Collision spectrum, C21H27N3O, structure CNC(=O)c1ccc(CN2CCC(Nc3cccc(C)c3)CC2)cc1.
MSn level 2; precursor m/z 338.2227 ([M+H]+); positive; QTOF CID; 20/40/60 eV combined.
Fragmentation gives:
picco 83.073: 2 [C5H9N+] / picco 90.047: 3 [C7H6+] / picco 91.055: 3 [C7H7+] / picco 107.050: 5 [C7H7O+] / picco 118.042: 3
picco 120.082: 100 [C8H10N+] / picco 148.077: 66 [C9H10NO+] / picco 231.150: 78 [C14H19N2O+] / picco 338.223: 26 [C21H28N3O+]
CCS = 187.2
